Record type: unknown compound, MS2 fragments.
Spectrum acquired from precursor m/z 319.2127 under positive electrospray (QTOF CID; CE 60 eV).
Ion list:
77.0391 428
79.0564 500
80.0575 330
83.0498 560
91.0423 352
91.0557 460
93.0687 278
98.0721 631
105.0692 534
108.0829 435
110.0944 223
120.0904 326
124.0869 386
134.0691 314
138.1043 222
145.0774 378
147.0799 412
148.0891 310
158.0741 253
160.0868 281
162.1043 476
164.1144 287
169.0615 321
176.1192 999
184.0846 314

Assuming [M+H]+, what neutral mass results? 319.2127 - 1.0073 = 318.2054 Da.
Within 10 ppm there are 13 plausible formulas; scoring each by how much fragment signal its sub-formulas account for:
C17H26N4O2 -0.5 ppm, 70%
C10H23FN10O +4.4 ppm, 66%
C13H22N10 +8.0 ppm, 61%
Scoring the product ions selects C17H26N4O2 (mass error -0.5 ppm, RDBE 7).
Reading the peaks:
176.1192 C10H14N3+, loss of C7H13NO2
162.1043 C9H12N3+, loss of C8H15NO2
147.0799 C10H11O+, loss of C7H16N4O
108.0829 C7H10N+, loss of C10H17N3O2
98.0721 C4H8N3+, loss of C13H19NO2
91.0557 C7H7+, loss of C10H20N4O2
83.0498 C5H7O+, loss of C12H20N4O
79.0564 C6H7+, loss of C11H20N4O2
77.0391 C6H5+, loss of C11H22N4O2
Proposed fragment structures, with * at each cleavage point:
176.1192 *CC1CC(c2nnc(CC)[nH]2)CC1*
162.1043 *C1CC(c2nnc(CC)[nH]2)CC1*
98.0721 *c1nnc(CC)[nH]1
83.0498 *C1CC(*)C(O)C1
These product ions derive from CCc1nnc(C2CC(O)C(CNC(=O)C(C)=C3CCC3)C2)[nH]1, molecular formula C17H26N4O2.
